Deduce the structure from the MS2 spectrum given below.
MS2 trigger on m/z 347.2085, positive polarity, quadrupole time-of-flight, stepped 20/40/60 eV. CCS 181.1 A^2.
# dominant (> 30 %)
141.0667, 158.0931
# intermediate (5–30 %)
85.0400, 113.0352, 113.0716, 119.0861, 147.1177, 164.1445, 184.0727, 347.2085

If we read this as [M+H]+, the neutral should be 347.2085 - 1.0073 = 346.2012 Da.
10 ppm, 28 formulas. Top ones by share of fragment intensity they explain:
C15H27FN4O4 -1.2 ppm, 100%
C18H26N4O3 +2.1 ppm, 100%
C12H27N8O2P +5.1 ppm, 98%
C11H23FN10O2 +6.6 ppm, 98%
C15H30N4O3S -7.6 ppm, 100%
Parsimony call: C18H26N4O3 (+2.1 ppm, RDBE 8) beats C15H27FN4O4, which covers the fragments equally but needs more heteroatom kinds.
Breaking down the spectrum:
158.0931 C6H12N3O2+, loss of C12H15NO
147.1177 C11H15+, loss of C7H12N4O3
141.0667 C6H9N2O2+, loss of C12H18N2O
119.0861 C9H11+, loss of C9H16N4O3
113.0716 C5H9N2O+, loss of C13H18N2O2
113.0352 C4H5N2O2+, loss of C14H22N2O
85.0400 C3H5N2O+, loss of C15H22N2O2
Fragment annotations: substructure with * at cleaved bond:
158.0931 *NCCCN1C(=O)CNC1=O
147.1177 *C(C)Cc1ccc(C)cc1C
141.0667 *CCCN1C(=O)CNC1=O
119.0861 *Cc1ccc(C)cc1C
It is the C18H26N4O3 compound drawn as Cc1ccc(CC(C)NC(=O)NCCCN2C(=O)CNC2=O)c(C)c1.
